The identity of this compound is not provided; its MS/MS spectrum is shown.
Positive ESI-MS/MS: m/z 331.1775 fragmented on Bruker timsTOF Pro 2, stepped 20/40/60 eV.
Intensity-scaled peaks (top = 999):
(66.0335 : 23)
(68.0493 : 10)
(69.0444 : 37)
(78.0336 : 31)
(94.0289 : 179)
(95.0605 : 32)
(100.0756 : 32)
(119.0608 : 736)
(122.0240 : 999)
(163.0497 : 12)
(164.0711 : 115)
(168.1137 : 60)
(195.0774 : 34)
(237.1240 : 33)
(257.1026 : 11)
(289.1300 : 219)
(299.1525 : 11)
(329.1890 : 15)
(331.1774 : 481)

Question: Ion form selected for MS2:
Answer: [M+H]+
Question: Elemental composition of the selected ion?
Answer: C17H23N4O3+
Question: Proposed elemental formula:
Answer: C17H22N4O3
Question: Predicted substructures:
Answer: amide; methoxy; pyridine; pyrrolidine; imidazole
Question: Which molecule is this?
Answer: 5-[(4R)-2-(1H-imidazol-2-yl)-4-methoxypyrrolidine-1-carbonyl]-2-(propan-2-yloxy)pyridine
Question: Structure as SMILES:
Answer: COC1CC(c2ncc[nH]2)N(C(=O)c2ccc(OC(C)C)nc2)C1
